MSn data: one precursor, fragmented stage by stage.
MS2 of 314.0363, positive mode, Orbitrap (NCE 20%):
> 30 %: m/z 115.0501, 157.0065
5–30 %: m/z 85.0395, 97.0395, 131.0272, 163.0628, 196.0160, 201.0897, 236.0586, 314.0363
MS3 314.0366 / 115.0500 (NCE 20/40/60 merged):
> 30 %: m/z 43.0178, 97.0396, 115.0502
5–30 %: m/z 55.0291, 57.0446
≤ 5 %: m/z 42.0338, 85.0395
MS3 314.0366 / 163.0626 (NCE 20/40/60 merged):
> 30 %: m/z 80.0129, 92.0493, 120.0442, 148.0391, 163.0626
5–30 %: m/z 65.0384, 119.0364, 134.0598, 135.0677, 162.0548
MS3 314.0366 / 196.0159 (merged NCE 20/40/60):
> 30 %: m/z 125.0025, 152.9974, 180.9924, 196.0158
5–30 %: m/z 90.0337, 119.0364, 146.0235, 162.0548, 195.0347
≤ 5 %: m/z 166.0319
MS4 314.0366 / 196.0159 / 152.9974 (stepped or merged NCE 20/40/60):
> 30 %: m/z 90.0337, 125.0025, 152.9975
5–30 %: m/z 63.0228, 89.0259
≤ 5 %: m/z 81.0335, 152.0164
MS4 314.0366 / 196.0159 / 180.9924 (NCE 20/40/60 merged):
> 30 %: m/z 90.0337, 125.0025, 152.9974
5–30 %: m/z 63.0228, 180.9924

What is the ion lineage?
C12H13ClN3O3S+, minus C3H6N2OS gives C9H7ClNO2+, minus C2H3O gives C7H4ClNO+
C12H13ClN3O3S+, minus C3H6N2OS gives C9H7ClNO2+, minus CH3 gives C8H4ClNO2+
1. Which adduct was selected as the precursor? [M+H]+
2. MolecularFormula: C12H12ClN3O3S
3. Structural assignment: COc1ccc(NC(=O)CSc2nnc(C)o2)cc1Cl
